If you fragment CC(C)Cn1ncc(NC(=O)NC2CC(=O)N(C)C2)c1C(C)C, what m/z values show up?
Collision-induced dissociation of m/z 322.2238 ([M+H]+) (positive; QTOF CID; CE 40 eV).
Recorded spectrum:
98.061 100 C5H8NO+
152.083 46 C7H10N3O+
110.036 24 C4H4N3O+
208.145 20 C11H18N3O+
127.062 20
183.125 10 C8H15N4O+
169.109 9 C7H13N4O+
166.098 8 C8H12N3O+
182.166 4 C10H20N3+
225.172 4 C11H21N4O+
140.119 3 C7H14N3+
126.103 3 C6H12N3+
84.057 3 C3H6N3+
109.077 3 C6H9N2+
CCS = 186.8
